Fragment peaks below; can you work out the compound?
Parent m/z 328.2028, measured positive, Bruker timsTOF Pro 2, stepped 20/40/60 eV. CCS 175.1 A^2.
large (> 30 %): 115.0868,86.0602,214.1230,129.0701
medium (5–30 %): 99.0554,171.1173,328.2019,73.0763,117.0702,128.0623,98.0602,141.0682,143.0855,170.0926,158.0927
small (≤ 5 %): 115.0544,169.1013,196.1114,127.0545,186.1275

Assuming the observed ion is [M+H]+, M is 328.2028 - 1.0073 = 327.1955 Da.
A 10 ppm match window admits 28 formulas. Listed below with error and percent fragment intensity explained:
C19H25N3O2 +2.6 ppm, 97%
C9H23F2N9O2 +3.8 ppm, 84%
C12H22FN9O +7.3 ppm, 89%
The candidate C19H25N3O2 wins on explained fragment intensity; error +2.6 ppm, RDBE 9.
Given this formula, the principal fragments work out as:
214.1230 C14H16NO+, loss of C5H10N2O
129.0701 C10H9+, loss of C9H17N3O2
115.0868 C5H11N2O+, loss of C14H15NO
99.0554 C4H7N2O+, loss of C15H19NO
86.0602 C4H8NO+, loss of C15H18N2O
Bond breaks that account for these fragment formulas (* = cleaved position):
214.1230 *C(=O)NCC1CC12CCCc1ccccc12
129.0701 *C1(*)CCCc2ccccc21
115.0868 *N1CCNC(=O)CC1
These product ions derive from O=C1CCN(C(=O)NCC2CC23CCCc2ccccc23)CCN1, molecular formula C19H25N3O2.
Be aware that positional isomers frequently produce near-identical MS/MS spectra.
